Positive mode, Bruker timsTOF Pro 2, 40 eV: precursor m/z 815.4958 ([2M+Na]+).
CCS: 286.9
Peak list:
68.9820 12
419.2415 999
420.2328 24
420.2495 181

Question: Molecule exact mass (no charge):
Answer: 396.2525
Question: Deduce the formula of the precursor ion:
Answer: C46H64N8NaO4+
Question: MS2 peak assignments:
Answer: 419.2415 C23H32N4NaO2+
Question: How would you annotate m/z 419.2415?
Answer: C23H32N4NaO2+
Question: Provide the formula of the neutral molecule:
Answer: C23H32N4O2
Question: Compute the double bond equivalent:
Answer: 10
Question: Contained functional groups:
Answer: amide, alcohol, tertiary amine, benzene ring, pyrrolidine, pyrazole
Question: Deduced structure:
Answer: c1ccc(CN2CCC(O)C2)c(CNC(=O)c2cc(C3CC3)n(C(C)(C)C)n2)c1
